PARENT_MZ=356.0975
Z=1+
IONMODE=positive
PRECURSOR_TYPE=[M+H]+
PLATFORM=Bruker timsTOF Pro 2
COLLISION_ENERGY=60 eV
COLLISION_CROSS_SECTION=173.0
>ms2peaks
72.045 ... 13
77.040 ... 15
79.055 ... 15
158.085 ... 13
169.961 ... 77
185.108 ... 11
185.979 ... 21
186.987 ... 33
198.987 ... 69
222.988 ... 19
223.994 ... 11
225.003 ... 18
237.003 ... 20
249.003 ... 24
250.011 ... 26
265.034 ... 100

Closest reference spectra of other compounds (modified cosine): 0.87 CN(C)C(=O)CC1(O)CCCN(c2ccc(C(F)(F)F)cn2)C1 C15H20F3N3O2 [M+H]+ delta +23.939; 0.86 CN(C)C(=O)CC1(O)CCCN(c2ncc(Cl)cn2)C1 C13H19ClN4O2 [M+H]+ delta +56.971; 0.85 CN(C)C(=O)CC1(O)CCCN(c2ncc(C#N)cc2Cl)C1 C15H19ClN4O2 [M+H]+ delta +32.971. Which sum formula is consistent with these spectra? C15H22BrN3O2. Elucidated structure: Cc1cc(N2CCCC(O)(CC(=O)N(C)C)C2)ncc1Br.
